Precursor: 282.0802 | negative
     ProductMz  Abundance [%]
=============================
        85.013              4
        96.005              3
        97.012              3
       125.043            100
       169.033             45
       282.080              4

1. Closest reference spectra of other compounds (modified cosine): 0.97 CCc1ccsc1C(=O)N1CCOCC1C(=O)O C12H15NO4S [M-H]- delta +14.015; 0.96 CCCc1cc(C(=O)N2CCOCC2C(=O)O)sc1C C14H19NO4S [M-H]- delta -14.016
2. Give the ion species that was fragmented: [M-H]-
3. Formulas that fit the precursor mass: C13H17NO4S (-1.2 ppm), C8H18ClN5O2S (+1.8 ppm), C11H11F2N5O2 (-2.1 ppm), C14H18FNS2 (+3.6 ppm); 26 CHNOPSFCl formulas within 10 ppm
4. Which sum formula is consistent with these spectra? C13H17NO4S
5. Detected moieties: carboxylic acid, amide, morpholine, thiophene
6. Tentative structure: CCc1cc(C(=O)N2CCOCC2C(=O)O)sc1C
7. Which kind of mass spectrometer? Bruker timsTOF Pro 2
8. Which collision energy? 20/40/60 eV combined
9. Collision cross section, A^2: 169.2
